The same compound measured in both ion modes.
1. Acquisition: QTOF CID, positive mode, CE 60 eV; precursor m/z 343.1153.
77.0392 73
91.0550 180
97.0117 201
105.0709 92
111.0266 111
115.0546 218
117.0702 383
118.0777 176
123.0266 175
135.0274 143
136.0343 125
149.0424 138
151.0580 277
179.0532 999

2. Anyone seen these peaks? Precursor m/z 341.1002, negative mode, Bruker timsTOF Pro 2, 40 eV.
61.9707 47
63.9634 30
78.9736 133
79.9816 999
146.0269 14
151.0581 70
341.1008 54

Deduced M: 342.1080 from 343.1153 as [M+H]+, 342.1075 from 341.1002 as [M-H]-.
1. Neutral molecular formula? C15H22N2O3S2
2. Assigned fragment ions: from the [M-H]- precursor, 151.0581 C9H11S-; 79.9816 H2NO2S-; 78.9736 HNO2S-; 61.9707 NOS-
3. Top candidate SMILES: CC1CCc2c(C(=O)N3CCC(S(N)(=O)=O)CC3)csc2C1
